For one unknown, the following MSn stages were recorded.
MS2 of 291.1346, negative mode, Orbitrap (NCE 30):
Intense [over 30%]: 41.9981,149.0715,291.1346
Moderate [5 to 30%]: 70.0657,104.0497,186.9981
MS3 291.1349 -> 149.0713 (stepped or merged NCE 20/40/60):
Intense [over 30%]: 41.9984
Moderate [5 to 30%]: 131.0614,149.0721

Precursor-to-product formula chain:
C15H19N2O4- -(C7H10O3)-> C8H9N2O-
Question: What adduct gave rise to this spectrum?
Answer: [M-H]-
Question: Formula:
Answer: C15H20N2O4
Question: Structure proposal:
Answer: C1(NC(=O)NCc2cccc(C(=O)O)c2)CC(C)OC1C
